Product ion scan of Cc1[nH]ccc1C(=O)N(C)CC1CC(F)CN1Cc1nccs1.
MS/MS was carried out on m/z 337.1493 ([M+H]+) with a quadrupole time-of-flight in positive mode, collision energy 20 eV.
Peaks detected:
- >30%: 230.113 [C10H17FN3S+]; 337.150 [C16H22FN4OS+]
- 5-30%: 108.045 [C6H6NO+]; 199.071 [C9H12FN2S+]; 232.110
- <5%: 252.152 [C13H19FN3O+]
CCS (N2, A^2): 173.5
